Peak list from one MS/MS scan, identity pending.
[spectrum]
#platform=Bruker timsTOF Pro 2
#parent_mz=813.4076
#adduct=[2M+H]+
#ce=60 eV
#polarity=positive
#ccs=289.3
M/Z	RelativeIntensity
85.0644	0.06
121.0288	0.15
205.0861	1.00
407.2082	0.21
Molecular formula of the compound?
C23H26N4O3
What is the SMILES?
O=C(c1ccc(OCC2CCCO2)cc1)N1CCC(c2nnc3ccccn23)CC1
